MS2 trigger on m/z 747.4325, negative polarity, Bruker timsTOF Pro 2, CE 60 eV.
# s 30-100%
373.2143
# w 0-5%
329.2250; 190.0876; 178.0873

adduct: [2M-H]-
formula: C21H30N2O4
smiles: CC(Cc1ccc(NC(=O)C2CCCN(C(=O)C(C)(C)C)C2)cc1)C(=O)O
